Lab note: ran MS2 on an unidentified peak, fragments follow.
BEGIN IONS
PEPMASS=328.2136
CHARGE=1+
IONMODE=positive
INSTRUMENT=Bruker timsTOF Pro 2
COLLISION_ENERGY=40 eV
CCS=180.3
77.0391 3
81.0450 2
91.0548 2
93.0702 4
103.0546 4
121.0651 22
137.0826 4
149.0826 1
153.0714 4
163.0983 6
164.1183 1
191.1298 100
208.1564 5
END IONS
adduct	[M+H]+
precursor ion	C18H26N5O+
fragments	208.1564 C10H18N5+, 191.1298 C10H15N4+, 163.0983 C8H11N4+, 137.0826 C6H9N4+, 121.0651 C8H9O+, 103.0546 C8H7+, 93.0702 C7H9+
formula	C18H25N5O
rdbe	9
smiles	Oc1cccc(C(C)NCC2CCCN2c2cc(NC)ncn2)c1
